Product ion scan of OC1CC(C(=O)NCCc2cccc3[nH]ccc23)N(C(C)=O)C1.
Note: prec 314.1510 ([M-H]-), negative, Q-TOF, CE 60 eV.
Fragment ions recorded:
STRONG (over 30%): m/z 129.060 [C9H7N-]	130.066 [C9H8N-]
MEDIUM (5 to 30%): m/z 142.066 [C10H8N-]	159.093 [C10H11N2-]
WEAK (up to 5%): m/z 82.030 [C4H4NO-]	111.056 [C5H7N2O-]	115.042
Ion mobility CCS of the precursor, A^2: 168.8
